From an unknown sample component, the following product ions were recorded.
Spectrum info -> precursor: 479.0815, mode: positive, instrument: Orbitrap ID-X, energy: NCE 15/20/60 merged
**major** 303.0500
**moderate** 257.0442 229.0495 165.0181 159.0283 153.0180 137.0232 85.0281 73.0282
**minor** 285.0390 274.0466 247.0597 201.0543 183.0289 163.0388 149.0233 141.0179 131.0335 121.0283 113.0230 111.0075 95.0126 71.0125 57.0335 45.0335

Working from [M+H]+: M = 479.0815 - 1.0073 = 478.0742 Da.
Candidates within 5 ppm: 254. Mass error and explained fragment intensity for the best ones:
C21H17F2N2O7P +0.2 ppm, 100%
C20H19ClF4N2O3S +0.2 ppm, 100%
C21H17F3N4O2S2 -0.6 ppm, 100%
C15H11FN10O8 -0.7 ppm, 100%
C21H18O13 -1.1 ppm, 100%
Coverage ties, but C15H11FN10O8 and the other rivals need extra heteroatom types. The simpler C21H18O13 is right (-1.1 ppm; RDBE 13).
Fragment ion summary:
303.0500 C15H11O7+, loss of an anhydro-hexuronic acid (C6H8O6)
257.0442 C14H9O5+, loss of C7H10O8
153.0180 C7H5O4+, loss of C14H14O9; flavonoid A-ring RDA ion (1,3A+)
85.0281 C4H5O2+, loss of C17H14O11
73.0282 C3H5O2+, loss of C18H14O11
How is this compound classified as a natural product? Shikimates and Phenylpropanoids > Flavonoids > Flavonols
Source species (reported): Vitis vinifera, Betula pendula and 70 more
Our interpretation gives quercetin 3-O-glucuronide (C21H18O13): c1(=O)c(OC2OC(C(=O)O)C(O)C(O)C2O)c(-c2ccc(O)c(O)c2)oc2cc(O)cc(O)c12
